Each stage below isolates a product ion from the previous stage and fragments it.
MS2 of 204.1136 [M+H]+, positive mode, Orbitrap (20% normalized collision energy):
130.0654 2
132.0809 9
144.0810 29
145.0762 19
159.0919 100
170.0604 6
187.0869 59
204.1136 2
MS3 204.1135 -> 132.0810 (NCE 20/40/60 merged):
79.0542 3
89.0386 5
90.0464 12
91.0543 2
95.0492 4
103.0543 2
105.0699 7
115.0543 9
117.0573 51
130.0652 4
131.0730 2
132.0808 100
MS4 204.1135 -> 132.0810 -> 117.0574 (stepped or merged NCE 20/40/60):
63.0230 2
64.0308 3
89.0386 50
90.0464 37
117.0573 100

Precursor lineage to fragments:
C11H14N3O+ -(C2H4N2O)-> C9H10N+ -(CH3)-> C8H7N+
Q: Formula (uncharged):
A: C11H13N3O
Q: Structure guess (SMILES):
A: NC(=O)C(N)Cc1c[nH]c2ccccc12
Q: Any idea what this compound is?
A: L-Tryptophanamide
